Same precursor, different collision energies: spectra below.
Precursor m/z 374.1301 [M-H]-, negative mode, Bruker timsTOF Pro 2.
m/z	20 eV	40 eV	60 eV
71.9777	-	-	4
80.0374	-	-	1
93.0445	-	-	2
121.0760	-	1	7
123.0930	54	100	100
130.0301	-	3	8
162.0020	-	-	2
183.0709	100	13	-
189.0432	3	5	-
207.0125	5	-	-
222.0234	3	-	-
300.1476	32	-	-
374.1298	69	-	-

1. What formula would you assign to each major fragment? 183.0709 C7H11N4S-
2. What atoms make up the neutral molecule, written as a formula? C17H21N5O3S
3. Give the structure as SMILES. COC(=O)c1cccc(NC(=O)CSc2nnnn2C2CCCCC2)c1
